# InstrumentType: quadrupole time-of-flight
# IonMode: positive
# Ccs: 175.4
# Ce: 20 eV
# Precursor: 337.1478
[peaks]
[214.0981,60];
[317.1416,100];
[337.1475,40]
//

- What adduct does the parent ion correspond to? [M+H]+
- Elemental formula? C16H18F2N4O2
- Elucidated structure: c1ccnc(-n2ncc(C(=O)N3CCOC(F)(F)C3)c2C(C)C)c1
